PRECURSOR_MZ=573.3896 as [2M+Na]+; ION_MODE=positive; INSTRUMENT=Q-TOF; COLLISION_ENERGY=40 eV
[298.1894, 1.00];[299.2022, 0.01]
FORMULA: C16H25N3O
FRAGMENTS: 298.1894 C16H25N3NaO+
RDBE: 6
